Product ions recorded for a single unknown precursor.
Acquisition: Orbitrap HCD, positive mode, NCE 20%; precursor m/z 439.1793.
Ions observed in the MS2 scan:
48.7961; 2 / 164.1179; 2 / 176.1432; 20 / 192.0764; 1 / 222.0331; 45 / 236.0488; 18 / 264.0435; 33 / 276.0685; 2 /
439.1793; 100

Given [M+H]+, one obtains M = 439.1793 - 1.0073 = 438.1720 Da.
At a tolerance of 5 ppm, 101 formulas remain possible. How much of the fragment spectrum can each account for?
C13H24F2N10O3S -0.3 ppm, 98%
C15H22N10O6 -0.8 ppm, 98%
C23H26N4O3S -1.2 ppm, 98%
C17H25F3N4O6 -1.4 ppm, 98%
On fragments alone C23H26N4O3S and C15H22N10O6 are a draw. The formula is C23H26N4O3S (-1.2 ppm, RDBE 13).
Peak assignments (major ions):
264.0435 C11H10N3O3S+, loss of C12H17N
236.0488 C10H10N3O2S+, loss of C13H17NO
222.0331 C9H8N3O2S+, loss of C14H19NO
176.1432 C12H18N+, loss of C11H9N3O3S
In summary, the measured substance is Cn1c(=O)c2c(SCC(=O)N3CCC(Cc4ccccc4)CC3)ccnc2n(C)c1=O, of composition C23H26N4O3S.
